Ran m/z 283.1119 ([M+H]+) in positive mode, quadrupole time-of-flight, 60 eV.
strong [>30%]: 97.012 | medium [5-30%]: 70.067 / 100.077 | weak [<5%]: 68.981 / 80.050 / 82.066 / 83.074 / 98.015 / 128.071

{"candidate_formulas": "C13H15F5O (+1.1 ppm), C13H18N2O3S (+2.9 ppm), C12H23ClO3S (-3.6 ppm), C7H19N6O2PS (+6.5 ppm); 31 CHNOPSFCl formulas within 10 ppm", "formula": "C13H18N2O3S", "groups": "carboxylic acid, amide, tertiary amine, pyrrolidine, thiophene", "smiles": "CN(Cc1cccs1)C(=O)CN1CCCC1C(=O)O", "name": "1-({methyl[(thiophen-2-yl)methyl]carbamoyl}methyl)pyrrolidine-2-carboxylic acid"}
